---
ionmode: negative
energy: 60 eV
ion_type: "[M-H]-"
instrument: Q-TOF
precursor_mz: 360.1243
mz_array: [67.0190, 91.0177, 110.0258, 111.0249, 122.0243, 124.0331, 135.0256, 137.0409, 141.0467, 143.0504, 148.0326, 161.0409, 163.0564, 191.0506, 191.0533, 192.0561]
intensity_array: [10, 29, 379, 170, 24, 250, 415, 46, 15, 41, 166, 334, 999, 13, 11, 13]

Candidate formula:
C19H20FNO5
Suggested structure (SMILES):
O=C(NCC1(C(=O)O)CCCC1)c1ccc(COc2ccc(F)cc2)o1
Q: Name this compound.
1-[({5-[(4-fluorophenoxy)methyl]furan-2-yl}formamido)methyl]cyclopentane-1-carboxylic acid
